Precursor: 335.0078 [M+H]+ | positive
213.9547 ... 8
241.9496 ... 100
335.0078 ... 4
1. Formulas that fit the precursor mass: C15H11ClN2OS2 (+1.2 ppm), C13H4F6N2S (+1.8 ppm), C11HF3N8S (+2.5 ppm), C7H12ClF4O6P (+2.7 ppm); 57 CHNOPSFCl formulas within 5 ppm
2. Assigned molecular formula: C15H11ClN2OS2
3. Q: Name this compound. 2-[(5-chloro-1,3-benzothiazol-2-yl)sulfanyl]-N-phenylacetamide
4. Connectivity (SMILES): O=C(CSc1nc2cc(Cl)ccc2s1)Nc1ccccc1
5. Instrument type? Orbitrap ID-X
6. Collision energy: NCE 20
